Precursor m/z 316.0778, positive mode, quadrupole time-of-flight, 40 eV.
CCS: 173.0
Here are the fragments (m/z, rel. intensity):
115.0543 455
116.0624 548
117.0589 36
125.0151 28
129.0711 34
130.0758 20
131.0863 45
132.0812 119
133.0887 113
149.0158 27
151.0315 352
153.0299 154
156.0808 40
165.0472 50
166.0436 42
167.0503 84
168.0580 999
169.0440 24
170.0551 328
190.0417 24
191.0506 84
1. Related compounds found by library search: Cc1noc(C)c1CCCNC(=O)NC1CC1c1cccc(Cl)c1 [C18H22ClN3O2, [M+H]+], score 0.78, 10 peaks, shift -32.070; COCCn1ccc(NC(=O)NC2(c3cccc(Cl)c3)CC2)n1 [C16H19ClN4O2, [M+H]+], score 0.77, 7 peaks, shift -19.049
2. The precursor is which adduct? [M+H]+
3. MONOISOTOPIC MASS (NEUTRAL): 315.0696
4. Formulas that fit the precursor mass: C14H18ClNO3S (+3.0 ppm), C15H11ClFN5 (+5.8 ppm), C10H16F2NO6P (+7.0 ppm); 60 CHNOPSFCl formulas within 10 ppm
5. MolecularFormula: C14H18ClNO3S
6. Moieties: amide; sulfone; benzene ring; aryl chloride
7. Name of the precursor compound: N-[2-(3-chlorophenyl)cyclopropyl]-2-(propane-1-sulfonyl)acetamide
8. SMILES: CCCS(=O)(=O)CC(=O)NC1CC1c1cccc(Cl)c1
